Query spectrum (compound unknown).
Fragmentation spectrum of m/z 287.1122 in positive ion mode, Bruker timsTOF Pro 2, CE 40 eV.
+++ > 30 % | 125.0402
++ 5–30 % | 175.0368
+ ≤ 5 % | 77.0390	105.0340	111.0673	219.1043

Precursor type [M+H]+; M(neutral) = 287.1122 - 1.0073 = 286.1049 Da.
Accurate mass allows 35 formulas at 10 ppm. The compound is C12H13F3N4O (+2.7 ppm, 7 rings plus double bonds).
Can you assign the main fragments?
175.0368 C8H6F3O+, loss of C4H8N4
125.0402 C7H6FO+, loss of C5H8F2N4
Candidate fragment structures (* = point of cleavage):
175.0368 *Cc1ccc(OC(F)F)c(F)c1
125.0402 *Cc1ccc(O*)c(F)c1
Identified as Cc1nc(NCc2ccc(OC(F)F)c(F)c2)n(C)n1 (molecular formula C12H13F3N4O).
